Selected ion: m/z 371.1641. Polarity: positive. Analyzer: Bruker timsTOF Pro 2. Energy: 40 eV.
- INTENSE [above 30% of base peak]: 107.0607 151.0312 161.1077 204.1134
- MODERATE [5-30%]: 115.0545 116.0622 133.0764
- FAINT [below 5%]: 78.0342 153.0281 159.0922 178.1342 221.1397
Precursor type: [M+H]+
Formula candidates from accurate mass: C20H23ClN4O (+2.1 ppm), C18H27FN2OS2 (+5.2 ppm), C10H23FN8O4S (+5.7 ppm); 85 CHNOPSFCl formulas within 10 ppm
Empirical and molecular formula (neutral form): C20H23ClN4O
Formula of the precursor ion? C20H24ClN4O+
Interpreted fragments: 204.1134 C11H14N3O+; 161.1077 C10H13N2+; 151.0312 C9H8Cl+; 115.0545 C9H7+; 107.0607 C6H7N2+
What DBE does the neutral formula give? 11
Proposed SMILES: O=C(NC1CCN(c2ccccn2)CC1)NC1CCc2cc(Cl)ccc21
